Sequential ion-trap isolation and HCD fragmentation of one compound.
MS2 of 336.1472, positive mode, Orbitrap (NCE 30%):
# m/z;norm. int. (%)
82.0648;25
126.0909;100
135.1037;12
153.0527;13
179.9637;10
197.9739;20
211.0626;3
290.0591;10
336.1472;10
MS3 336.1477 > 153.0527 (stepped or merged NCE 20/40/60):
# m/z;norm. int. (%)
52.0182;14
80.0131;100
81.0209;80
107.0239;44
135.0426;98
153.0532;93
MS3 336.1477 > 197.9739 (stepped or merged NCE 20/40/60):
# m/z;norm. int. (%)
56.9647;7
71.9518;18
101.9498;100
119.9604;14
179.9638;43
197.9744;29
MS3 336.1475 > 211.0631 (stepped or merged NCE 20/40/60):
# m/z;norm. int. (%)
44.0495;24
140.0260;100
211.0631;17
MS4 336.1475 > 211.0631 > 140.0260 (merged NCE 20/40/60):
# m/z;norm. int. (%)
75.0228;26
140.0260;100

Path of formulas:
C17H23ClN3O2+ -(C7H11NO)-> C10H12ClN2O+ -(C3H5NO)-> C7H7ClN+
What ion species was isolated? [M+H]+. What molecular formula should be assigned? C17H22ClN3O2. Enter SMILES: O=C(CCC1CCNC1)NC1CCN(c2cccc(Cl)c2)C1=O.
